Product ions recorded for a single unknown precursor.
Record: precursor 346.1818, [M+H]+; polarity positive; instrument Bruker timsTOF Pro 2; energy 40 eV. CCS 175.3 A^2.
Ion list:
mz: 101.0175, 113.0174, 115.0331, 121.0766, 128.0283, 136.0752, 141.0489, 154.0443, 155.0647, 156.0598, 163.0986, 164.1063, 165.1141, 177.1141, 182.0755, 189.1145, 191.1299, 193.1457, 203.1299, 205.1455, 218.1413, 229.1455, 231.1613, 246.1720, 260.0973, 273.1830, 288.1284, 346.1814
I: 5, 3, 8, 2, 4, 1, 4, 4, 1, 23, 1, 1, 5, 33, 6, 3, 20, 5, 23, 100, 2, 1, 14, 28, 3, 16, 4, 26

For [M+H]+ the neutral molecule weighs 346.1818 - 1.0073 = 345.1745.
10 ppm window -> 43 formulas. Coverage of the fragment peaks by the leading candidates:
C13H24FN7OS -0.5 ppm, 93%
C16H23N7S +2.8 ppm, 99%
C16H20FN7O +9.2 ppm, 80%
In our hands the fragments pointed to C16H23N7S: +2.8 ppm, RDBE 9.
Peak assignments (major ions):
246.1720 C13H20N5+, loss of C3H4N2S
205.1455 C11H17N4+, loss of C5H7N3S
203.1299 C11H15N4+, loss of C5H9N3S
177.1141 C9H13N4+, loss of C7H11N3S
156.0598 C6H10N3S+, loss of C10H14N4
Fragments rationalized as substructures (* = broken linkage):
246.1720 *N1CCCN(c2cc(N3CCCC3)ncn2)CC1
Match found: C16H23N7S / Cc1nsc(N2CCCN(c3cc(N4CCCC4)ncn3)CC2)n1
